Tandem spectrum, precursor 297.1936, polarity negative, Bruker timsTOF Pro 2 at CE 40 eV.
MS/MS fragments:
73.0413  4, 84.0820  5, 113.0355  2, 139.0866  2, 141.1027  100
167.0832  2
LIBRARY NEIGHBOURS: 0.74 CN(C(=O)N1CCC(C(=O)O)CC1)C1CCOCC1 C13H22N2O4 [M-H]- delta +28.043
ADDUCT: [M-H]-
FORMULA: C14H26N4O3
PRECURSOR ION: C14H25N4O3-
FRAGMENTS: 141.1027 C7H13N2O-; 84.0820 C5H10N-; 73.0413 C2H5N2O-
GROUPS: amide, urea
SMILES: CCN(CC)C(=O)CNC(=O)NCC(=O)NC1CCCC1
